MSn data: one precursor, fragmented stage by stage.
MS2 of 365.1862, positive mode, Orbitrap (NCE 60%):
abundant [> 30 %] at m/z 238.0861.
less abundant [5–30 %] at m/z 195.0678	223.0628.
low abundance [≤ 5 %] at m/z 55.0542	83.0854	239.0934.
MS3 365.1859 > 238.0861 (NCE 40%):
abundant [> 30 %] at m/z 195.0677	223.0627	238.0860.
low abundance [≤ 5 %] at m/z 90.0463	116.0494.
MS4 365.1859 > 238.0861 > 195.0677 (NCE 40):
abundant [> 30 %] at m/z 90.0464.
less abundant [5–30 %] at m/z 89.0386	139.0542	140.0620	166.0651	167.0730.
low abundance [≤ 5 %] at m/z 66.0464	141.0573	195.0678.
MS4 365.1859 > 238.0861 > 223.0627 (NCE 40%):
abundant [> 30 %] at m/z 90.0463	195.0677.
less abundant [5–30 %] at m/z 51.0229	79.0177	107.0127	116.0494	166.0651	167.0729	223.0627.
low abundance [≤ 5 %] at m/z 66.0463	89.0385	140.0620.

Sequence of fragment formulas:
C22H25N2O3+ -(C7H13NO)-> C15H12NO2+ -(C2H3O)-> C13H9NO+
C22H25N2O3+ -(C7H13NO)-> C15H12NO2+ -(CH3)-> C14H9NO2+
What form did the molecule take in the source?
[M+H]+
Suggest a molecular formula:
C22H24N2O3
Molecule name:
N-[4-(5-methoxy-1,3-benzoxazol-2-yl)benzyl]cyclohexanecarboxamide
Proposed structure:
COc1ccc2oc(-c3ccc(CNC(=O)C4CCCCC4)cc3)nc2c1
